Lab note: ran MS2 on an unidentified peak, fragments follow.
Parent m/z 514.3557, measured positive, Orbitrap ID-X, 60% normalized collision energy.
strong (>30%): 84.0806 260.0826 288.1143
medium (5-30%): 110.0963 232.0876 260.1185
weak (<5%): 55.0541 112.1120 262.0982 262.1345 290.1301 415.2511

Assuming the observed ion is [M+H]+, M is 514.3557 - 1.0073 = 513.3484 Da.
How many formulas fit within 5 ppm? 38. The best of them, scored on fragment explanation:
C26H48ClF4N3 +2.2 ppm, 86%
C24H45ClFN9 +2.7 ppm, 86%
C32H43N5O +3.2 ppm, 100%
C22H49F2N7S2 +4.9 ppm, 86%
Highest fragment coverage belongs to C32H43N5O, which deviates by +3.2 ppm and has RDBE 14.
Going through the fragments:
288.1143 C18H14N3O+, loss of C14H30N2
262.1345 C17H16N3+, loss of C15H28N2O
260.1185 C17H14N3+, loss of C15H30N2O
260.0826 C16H10N3O+, loss of C16H34N2
232.0876 C15H10N3+, loss of C17H34N2O
110.0963 C7H12N+, loss of C25H32N4O
84.0806 C5H10N+, loss of C27H34N4O
Each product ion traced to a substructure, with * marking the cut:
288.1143 *CCCc1c(-c2ccc(C#N)cc2)nc2ccc(C(*)=O)cn12
262.1345 *CCCc1c(-c2ccc(C#N)cc2)nc2ccc(*)cn12
260.1185 *CCCc1c(-c2ccc(C#N)cc2)nc2ccc(*)cn12
260.0826 *Cc1c(-c2ccc(C#N)cc2)nc2ccc(C(*)=O)cn12
The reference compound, CC(C)CCN(CCC(C)C)C(=O)c1ccc2nc(-c3ccc(C#N)cc3)c(CCCN3CCCC3)n2c1, has the formula C32H43N5O.
